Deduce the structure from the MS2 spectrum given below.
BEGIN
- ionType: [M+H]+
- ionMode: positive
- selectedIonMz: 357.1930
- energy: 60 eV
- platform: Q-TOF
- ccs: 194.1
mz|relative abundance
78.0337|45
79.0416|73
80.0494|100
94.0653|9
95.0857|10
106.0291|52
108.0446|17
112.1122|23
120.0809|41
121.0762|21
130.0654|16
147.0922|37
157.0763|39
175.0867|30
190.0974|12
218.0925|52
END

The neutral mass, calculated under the [M+H]+ assumption, is 357.1930 - 1.0073 = 356.1857 Da.
Candidates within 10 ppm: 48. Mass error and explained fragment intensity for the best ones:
C12H24N10OS +0.6 ppm, 100%
C19H24N4O3 +2.5 ppm, 100%
C13H25N8O2P +5.4 ppm, 100%
C12H21FN10O2 +6.8 ppm, 100%
C14H22F2N8O -7.7 ppm, 100%
Equal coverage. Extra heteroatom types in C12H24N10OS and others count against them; C19H24N4O3 stands (+2.5 ppm, RDBE 10).
Fragment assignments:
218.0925 C11H12N3O2+, loss of C8H13NO
106.0291 C6H4NO+, loss of C13H21N3O2
80.0494 C5H6N+, loss of C14H19N3O3
79.0416 C5H5N+, loss of C14H20N3O3
78.0337 C5H4N+, loss of C14H21N3O3
Pieces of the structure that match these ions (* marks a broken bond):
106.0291 *C(=O)c1ccncc1
80.0494 *c1ccncc1
79.0416 *c1ccncc1
78.0337 *c1ccncc1
The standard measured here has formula C19H24N4O3 and structure O=C(c1ccncc1)N1CCC(N2C(=O)NC3(CCCCCC3)C2=O)C1.
